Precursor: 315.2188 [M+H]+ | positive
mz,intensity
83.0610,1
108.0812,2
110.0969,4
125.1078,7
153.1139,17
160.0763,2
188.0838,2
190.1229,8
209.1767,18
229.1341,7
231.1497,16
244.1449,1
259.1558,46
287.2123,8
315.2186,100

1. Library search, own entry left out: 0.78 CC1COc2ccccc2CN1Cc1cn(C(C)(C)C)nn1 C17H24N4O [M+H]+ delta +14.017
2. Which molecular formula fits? C18H26N4O
3. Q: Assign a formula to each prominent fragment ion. 259.1558 C14H19N4O+; 209.1767 C11H21N4+; 190.1229 C12H16NO+; 153.1139 C7H13N4+
4. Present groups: tertiary amine, benzene ring
5. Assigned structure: C1N(Cc2cn(C(C)(C)C)nn2)Cc2ccccc2OC1(C)C
6. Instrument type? Bruker timsTOF Pro 2
7. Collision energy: 20 eV
8. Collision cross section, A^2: 180.1
